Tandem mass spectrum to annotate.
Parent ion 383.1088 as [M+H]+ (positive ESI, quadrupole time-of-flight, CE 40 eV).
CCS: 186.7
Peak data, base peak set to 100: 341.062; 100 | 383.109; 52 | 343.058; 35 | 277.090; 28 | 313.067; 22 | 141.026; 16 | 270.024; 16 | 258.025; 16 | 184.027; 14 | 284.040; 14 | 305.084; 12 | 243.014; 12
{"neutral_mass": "382.1008", "formula": "C17H17ClF2N4O2", "rdbe": "10", "smiles": "CC(C)N1CCN(c2cnn(-c3ccc(F)cc3F)c(=O)c2Cl)CC1=O"}
